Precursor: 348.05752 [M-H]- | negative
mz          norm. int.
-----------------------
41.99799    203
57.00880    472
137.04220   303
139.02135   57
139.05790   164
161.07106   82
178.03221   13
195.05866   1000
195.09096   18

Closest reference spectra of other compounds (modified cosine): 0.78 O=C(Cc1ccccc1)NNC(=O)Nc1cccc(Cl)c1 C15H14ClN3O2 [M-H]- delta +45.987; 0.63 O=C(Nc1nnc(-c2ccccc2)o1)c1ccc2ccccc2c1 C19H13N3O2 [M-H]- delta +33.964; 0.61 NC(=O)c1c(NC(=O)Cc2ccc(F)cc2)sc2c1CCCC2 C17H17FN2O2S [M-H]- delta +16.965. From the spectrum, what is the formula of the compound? C16H16ClN3O2S. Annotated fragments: 57.00880 CHN2O-; 41.99799 CNO-. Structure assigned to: N-(3-chlorophenyl)-2-(4,5,6,7-tetrahydro-1-benzothien-3-ylcarbonyl)hydrazinecarboxamide. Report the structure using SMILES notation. O=C(NNC(=O)c1csc2c1CCCC2)Nc1cccc(Cl)c1. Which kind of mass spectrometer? Orbitrap ID-X. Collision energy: 60% (normalized).
